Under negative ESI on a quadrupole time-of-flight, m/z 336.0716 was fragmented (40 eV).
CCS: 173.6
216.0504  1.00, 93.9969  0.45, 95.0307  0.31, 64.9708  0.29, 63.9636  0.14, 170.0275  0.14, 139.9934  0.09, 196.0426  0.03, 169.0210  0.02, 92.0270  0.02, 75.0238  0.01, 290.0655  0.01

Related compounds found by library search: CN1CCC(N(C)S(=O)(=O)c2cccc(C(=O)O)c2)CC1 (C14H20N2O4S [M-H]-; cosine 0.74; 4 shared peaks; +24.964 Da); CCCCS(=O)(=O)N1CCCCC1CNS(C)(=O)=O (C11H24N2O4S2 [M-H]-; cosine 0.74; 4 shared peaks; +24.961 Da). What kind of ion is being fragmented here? [M-H]-. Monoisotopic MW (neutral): 337.0784. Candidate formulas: C16H16FNO4S (+1.4 ppm), C13H17F2NO5S (-2.0 ppm), C8H16Cl2F3N7 (-2.2 ppm), C14H16ClN5OS (+7.3 ppm), C9H17F2NO10 (-9.4 ppm); 83 CHNOPSFCl formulas within 10 ppm. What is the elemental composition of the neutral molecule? C16H16FNO4S. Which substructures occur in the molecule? carboxylic acid, sulfonamide, benzene ring, aryl fluoride. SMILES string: Fc1ccccc1C(C)N(C)S(=O)(=O)c1cccc(C(=O)O)c1. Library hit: 3-{[1-(2-fluorophenyl)ethyl](methyl)sulfamoyl}benzoic acid.
